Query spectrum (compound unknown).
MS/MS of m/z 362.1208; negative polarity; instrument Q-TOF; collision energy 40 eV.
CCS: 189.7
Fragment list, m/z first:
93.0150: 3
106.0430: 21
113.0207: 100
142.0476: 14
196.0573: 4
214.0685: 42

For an [M-H]- ion, the uncharged species has mass 362.1208 + 1.0073 = 363.1281 Da.
Only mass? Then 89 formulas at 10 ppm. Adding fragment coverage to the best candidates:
C19H19F2NO4 -0.4 ppm, 100%
C12H16F3N7O3 +3.9 ppm, 100%
C20H15F2N5 -4.1 ppm, 100%
Peak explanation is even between C19H19F2NO4 and C20H15F2N5. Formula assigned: C19H19F2NO4 (-0.4 ppm, RDBE 10).
The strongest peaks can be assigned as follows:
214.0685 C10H10F2NO2-, loss of C9H8O2
142.0476 C7H6F2N-, loss of C12H12O4
113.0207 C6H3F2-, loss of C13H15NO4
93.0150 C6H2F-, loss of C13H16FNO4
Annotation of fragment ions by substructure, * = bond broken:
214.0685 *N(CCC(=O)O)Cc1ccc(F)c(F)c1
142.0476 *N(*)Cc1ccc(F)c(F)c1
113.0207 *c1ccc(F)c(F)c1
The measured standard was 3-{N-[(3,4-difluorophenyl)methyl]-2-(4-methoxyphenyl)acetamido}propanoic acid (C19H19F2NO4), SMILES c1(CN(CCC(=O)O)C(=O)Cc2ccc(OC)cc2)ccc(F)c(F)c1.
